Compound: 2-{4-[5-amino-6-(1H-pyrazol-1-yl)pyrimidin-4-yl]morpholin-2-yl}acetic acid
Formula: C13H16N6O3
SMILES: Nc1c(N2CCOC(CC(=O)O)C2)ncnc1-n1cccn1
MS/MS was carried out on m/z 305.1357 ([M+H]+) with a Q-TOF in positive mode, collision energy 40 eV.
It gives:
idx | m/z | Relative intensity
1 | 85.0292 | 26
2 | 160.0636 | 27
3 | 162.0783 | 31
4 | 172.0631 | 26
5 | 174.0781 | 38
6 | 176.0895 | 69
7 | 186.0776 | 27
8 | 187.0736 | 100
9 | 188.0906 | 64
10 | 189.0892 | 81
11 | 200.0820 | 78
12 | 201.0873 | 62
13 | 203.1046 | 60
14 | 218.1025 | 47
15 | 221.1150 | 36
16 | 245.1151 | 90
